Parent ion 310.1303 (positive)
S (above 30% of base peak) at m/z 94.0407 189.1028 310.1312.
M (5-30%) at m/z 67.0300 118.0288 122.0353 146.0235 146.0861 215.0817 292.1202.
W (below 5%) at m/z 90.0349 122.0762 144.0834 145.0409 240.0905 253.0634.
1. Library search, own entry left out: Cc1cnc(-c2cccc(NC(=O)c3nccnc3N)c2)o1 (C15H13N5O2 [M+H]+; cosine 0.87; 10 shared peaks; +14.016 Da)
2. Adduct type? [M+H]+
3. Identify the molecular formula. C16H15N5O2
4. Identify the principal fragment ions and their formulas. 146.0861 C9H10N2+, 122.0353 C5H4N3O+, 118.0288 C7H4NO+, 94.0407 C4H4N3+
5. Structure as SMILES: Cc1nc(-c2cccc(NC(=O)c3nccnc3N)c2)oc1C
6. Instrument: Bruker timsTOF Pro 2
7. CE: stepped 20/40/60 eV
8. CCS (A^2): 178.5
